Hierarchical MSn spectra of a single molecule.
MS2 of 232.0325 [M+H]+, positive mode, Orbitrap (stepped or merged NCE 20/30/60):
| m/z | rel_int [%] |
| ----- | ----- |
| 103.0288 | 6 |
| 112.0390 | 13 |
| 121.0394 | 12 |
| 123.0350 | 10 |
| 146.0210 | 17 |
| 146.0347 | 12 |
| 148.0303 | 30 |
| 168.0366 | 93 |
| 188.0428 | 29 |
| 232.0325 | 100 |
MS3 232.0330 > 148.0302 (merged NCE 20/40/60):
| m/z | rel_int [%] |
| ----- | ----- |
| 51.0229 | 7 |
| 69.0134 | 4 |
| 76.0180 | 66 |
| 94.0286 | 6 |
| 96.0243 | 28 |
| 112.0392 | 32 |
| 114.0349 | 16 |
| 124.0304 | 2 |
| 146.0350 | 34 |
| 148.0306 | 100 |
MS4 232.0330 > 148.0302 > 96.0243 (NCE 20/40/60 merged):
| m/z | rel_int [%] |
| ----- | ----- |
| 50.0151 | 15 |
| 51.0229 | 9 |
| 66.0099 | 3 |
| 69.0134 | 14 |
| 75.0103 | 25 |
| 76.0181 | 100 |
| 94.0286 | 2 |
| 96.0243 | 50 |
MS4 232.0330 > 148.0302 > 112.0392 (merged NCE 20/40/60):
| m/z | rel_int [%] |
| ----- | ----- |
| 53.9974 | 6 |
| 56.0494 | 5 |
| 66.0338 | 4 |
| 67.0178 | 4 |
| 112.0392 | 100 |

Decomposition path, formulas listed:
C8H5F3N3O2+ -(CH2F2O2)-> C7H3FN3+ -(C2N2)-> C5H3FN+
1. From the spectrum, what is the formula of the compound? C8H4F3N3O2
2. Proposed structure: c1(C(F)(F)F)cccn2c(C(=O)O)nnc12
